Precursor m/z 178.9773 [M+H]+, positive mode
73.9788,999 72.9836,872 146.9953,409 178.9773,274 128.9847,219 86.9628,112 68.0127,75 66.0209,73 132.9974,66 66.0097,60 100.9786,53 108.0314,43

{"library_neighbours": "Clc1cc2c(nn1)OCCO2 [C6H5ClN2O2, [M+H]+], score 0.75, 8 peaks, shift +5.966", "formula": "C5H4Cl2N2O", "name": "3,6-dichloro-4-methoxypyridazine", "smiles": "COc1cc(Cl)nnc1Cl", "instrument": "Orbitrap ID-X", "collision_energy": "45% (normalized)"}
